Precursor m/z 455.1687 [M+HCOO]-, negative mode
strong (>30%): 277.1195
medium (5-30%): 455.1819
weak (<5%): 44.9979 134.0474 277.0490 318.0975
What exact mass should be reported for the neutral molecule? 410.1703. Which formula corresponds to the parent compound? C20H22N6O4. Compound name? A2AR-agonist-1. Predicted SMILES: OCC1OC(n2cnc3c(NCCc4c[nH]c5ccccc45)ncnc32)C(O)C1O. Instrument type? Orbitrap ID-X. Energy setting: 30% (normalized).
